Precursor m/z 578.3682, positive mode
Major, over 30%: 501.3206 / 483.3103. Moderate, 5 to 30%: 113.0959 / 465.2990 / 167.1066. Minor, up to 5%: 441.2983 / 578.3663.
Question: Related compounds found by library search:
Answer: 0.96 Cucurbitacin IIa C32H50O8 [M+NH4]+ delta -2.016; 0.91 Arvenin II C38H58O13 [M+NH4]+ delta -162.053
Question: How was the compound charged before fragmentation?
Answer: [M+NH4]+
Question: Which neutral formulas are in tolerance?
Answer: C32H48O8 (-1.0 ppm), C28H44F4N4O3 (-1.0 ppm), C30H48ClF3N2O2 (-2.3 ppm), C26H54Cl2N2O6 (-2.7 ppm), C20H43F3N10O5 (-4.7 ppm); 103 CHNOPSFCl formulas within 5 ppm
Question: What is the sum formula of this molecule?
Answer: C32H48O8
Question: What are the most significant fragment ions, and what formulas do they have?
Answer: 501.3206 C30H45O6+, 483.3103 C30H43O5+, 465.2990 C30H41O4+, 167.1066 C10H15O2+, 113.0959 C7H13O+
Question: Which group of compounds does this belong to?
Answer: Steroids and steroid derivatives
Question: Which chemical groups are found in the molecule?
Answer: ester, ketone, alcohol, steroid-type tetracycle
Question: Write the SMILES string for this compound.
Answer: CC(=O)OC(C)(C)CCC(=O)C(C)(O)C1C(O)CC2(C)C3CC=C4C(CC(O)C(=O)C4(C)C)C3(C)C(=O)CC12C
Question: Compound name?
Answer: Dihydrocucurbitacin b
Question: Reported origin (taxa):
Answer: Bryonia alba, Wilbrandia ebracteata, Bryonia dioica, Begonia nantoensis and 1 more
Question: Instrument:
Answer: Orbitrap ID-X
Question: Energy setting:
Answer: NCE 15
